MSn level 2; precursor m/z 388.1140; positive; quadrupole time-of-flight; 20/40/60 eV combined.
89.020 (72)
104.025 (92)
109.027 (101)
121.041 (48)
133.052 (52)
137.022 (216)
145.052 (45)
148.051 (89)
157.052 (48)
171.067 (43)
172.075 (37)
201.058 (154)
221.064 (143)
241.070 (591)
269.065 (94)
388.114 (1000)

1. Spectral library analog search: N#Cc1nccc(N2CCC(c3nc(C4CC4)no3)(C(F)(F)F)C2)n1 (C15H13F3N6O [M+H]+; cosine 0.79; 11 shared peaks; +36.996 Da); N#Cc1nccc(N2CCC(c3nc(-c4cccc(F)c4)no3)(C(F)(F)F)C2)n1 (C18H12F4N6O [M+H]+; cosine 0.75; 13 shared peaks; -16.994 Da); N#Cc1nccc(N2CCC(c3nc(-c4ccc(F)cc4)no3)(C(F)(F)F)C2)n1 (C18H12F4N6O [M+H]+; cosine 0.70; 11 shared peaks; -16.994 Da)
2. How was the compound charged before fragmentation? [M+H]+
3. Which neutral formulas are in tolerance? C17H12F3N7O (+3.1 ppm), C10H19ClF5N5O3 (-7.6 ppm), C15H27Cl2NO4S (+7.6 ppm); 138 CHNOPSFCl formulas within 10 ppm
4. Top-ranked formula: C17H12F3N7O
5. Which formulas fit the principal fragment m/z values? 269.065 C11H8F3N4O+; 241.070 C10H8F3N4+; 148.051 C7H6N3O+; 109.027 C4H4F3+; 89.020 C4H3F2+
6. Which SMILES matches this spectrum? N#Cc1nccc(N2CCC(c3nc(-c4cccnc4)no3)(C(F)(F)F)C2)n1
